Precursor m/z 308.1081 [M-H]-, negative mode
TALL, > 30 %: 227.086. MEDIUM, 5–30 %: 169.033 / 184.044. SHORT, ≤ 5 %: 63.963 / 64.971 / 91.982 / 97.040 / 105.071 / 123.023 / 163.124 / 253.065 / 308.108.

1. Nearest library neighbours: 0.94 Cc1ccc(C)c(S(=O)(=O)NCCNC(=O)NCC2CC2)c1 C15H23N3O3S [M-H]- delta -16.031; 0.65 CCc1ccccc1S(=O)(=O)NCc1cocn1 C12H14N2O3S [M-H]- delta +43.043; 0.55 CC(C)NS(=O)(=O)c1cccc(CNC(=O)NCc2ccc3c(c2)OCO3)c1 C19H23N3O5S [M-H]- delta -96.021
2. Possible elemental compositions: C14H19N3O3S (+2.1 ppm), C11H17F2N3O5 (+5.7 ppm), C12H16FN7S (-5.9 ppm), C16H20ClNO3 (+7.1 ppm); 37 CHNOPSFCl formulas within 10 ppm
3. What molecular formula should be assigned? C14H19N3O3S
4. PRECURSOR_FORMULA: C14H18N3O3S-
5. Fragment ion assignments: 227.086 C10H15N2O2S-; 184.044 C8H10NO2S-; 169.033 C8H9O2S-; 123.023 C2H7N2O2S-; 91.982 CH2NO2S-; 64.971 HO2S-
6. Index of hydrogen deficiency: 7
7. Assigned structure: c1cc(C)c(S(=O)(=O)NCCNC(=O)NCC#C)cc1C
8. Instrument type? Bruker timsTOF Pro 2
9. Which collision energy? stepped 20/40/60 eV
10. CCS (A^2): 172.7
